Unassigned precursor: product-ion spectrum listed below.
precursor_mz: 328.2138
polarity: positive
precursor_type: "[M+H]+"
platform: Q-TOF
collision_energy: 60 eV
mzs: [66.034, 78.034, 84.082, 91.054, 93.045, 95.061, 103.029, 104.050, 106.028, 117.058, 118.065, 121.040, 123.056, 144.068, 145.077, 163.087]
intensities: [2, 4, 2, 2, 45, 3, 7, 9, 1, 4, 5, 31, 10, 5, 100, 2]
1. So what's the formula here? C18H25N5O
2. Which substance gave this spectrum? 3-[4-(3-methyl-1H-pyrazol-4-yl)piperidine-1-carbonyl]-N-(propan-2-yl)pyridin-2-amine
3. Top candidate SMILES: Cc1n[nH]cc1C1CCN(C(=O)c2cccnc2NC(C)C)CC1
